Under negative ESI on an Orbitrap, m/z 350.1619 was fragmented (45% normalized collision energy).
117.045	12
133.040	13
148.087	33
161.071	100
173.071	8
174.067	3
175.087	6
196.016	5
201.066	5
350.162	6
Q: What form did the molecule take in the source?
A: [M-H]-
Q: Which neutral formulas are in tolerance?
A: C16H25ClF3N3 (+0.8 ppm), C19H21N5O2 (-1.0 ppm), C16H27F2NO3S (+3.4 ppm), C14H24F3N5S (-3.6 ppm), C12H26FN7S2 (+4.7 ppm); 19 CHNOPSFCl formulas within 5 ppm
Q: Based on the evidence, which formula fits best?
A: C19H21N5O2
Q: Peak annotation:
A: 201.066 C11H9N2O2-; 175.087 C10H11N2O-; 174.067 C9H8N3O-; 173.071 C10H9N2O-; 161.071 C9H9N2O-; 148.087 C8H10N3-; 133.040 C7H5N2O-; 117.045 C7H5N2-
Q: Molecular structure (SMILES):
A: CCn1c(=O)n(CC(=O)Nc2cnc(CC3CC3)nc2)c2ccccc21
